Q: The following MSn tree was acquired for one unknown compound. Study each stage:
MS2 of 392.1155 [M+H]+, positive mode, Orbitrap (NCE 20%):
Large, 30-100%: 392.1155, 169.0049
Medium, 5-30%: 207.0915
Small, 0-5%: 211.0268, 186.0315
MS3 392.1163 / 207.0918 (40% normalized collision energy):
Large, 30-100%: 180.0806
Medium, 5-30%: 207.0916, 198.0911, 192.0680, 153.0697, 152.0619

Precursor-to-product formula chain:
C22H19ClN3O2+, minus C8H8ClNO2 gives C14H11N2+
Formula: C22H18ClN3O2
Smiles: COc1ccc(Cl)cc1C(=O)NN=Cc1ccc2c(c1)c1ccccc1n2C
